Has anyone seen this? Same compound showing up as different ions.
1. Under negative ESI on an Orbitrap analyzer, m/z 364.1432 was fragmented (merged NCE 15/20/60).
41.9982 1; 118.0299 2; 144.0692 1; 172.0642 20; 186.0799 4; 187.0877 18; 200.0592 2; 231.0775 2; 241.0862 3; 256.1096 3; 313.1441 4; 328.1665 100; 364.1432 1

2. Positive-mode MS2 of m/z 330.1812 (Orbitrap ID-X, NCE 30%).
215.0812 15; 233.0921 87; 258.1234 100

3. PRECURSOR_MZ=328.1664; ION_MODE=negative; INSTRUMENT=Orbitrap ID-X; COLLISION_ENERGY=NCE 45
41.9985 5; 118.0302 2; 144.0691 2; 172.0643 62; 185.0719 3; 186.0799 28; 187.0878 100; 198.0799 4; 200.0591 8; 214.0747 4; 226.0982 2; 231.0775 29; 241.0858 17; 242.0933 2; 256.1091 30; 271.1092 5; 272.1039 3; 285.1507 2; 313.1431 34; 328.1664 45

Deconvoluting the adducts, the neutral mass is 329.1738 from 364.1432 as [M+Cl]-; 329.1739 from 330.1812 as [M+H]+; 329.1737 from 328.1664 as [M-H]-.
- State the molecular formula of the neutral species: C18H23N3O3
- Peak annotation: from the [M+H]+ precursor, 258.1234 C14H16N3O2+, 215.0812 C12H11N2O2+
- Which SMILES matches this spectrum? COc1cccc(-c2nc(C(=O)N3CCOCC3(C)C)c(C)[nH]2)c1
